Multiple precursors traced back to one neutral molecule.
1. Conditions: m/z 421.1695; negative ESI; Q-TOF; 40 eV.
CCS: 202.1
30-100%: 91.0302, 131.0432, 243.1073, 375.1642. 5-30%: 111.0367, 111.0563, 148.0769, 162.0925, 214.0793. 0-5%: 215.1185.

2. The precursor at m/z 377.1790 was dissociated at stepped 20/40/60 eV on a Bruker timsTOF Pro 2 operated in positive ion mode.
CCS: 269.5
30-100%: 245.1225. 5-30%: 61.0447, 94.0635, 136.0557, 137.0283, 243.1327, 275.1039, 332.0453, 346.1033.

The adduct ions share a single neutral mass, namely 376.1713 from 421.1695 as [M+HCOO]-; 376.1717 from 377.1790 as [M+H]+.
FORMULA: C19H22F2N4O2
FRAGMENTS: from the [M+H]+ precursor, 245.1225 C10H15F2N4O+, 94.0635 C6H8N+
SMILES: C1CC(NC(=O)c2cn(C)nc2C(F)F)CN1C(=O)CCc1ccccc1
NAME: 3-(difluoromethyl)-1-methyl-N-[1-(3-phenylpropanoyl)pyrrolidin-3-yl]-1H-pyrazole-4-carboxamide
